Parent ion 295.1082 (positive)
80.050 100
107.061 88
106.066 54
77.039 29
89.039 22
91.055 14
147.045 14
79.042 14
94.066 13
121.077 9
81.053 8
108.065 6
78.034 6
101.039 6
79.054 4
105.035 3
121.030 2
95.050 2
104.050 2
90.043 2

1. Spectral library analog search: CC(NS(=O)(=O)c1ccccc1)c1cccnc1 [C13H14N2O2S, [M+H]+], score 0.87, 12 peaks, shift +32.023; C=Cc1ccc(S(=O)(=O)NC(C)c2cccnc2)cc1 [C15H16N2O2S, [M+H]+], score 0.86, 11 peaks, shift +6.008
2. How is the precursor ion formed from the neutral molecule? [M+H]+
3. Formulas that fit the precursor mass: C17H14N2O3 (+1.6 ppm), C11H15N6O2P (+5.1 ppm), C12H20FO5P (-7.9 ppm), C10H19FN4OS2 (+8.5 ppm); 40 CHNOPSFCl formulas within 10 ppm
4. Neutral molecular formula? C17H14N2O3
5. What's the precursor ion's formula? C17H15N2O3+
6. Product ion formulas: 107.061 C6H7N2+; 106.066 C7H8N+; 80.050 C5H6N+
7. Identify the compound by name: 4-oxo-N-[1-(pyridin-4-yl)ethyl]-4H-chromene-2-carboxamide
8. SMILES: CC(NC(=O)c1cc(=O)c2ccccc2o1)c1ccncc1
9. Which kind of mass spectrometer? Bruker timsTOF Pro 2
10. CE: 60 eV
11. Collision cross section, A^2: 179.0
